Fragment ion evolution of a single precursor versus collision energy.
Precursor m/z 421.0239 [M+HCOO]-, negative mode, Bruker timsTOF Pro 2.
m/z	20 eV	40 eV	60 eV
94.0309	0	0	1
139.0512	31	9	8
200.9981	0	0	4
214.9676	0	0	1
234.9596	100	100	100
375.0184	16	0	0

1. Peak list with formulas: 375.0184 C15H11ClF3N2O2S-, 234.9596 C9H3ClF3S-, 139.0512 C6H7N2O2-
2. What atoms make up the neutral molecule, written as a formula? C15H12ClF3N2O2S
3. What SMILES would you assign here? NC(=O)C1CCN(C(=O)c2sc3cc(C(F)(F)F)ccc3c2Cl)C1
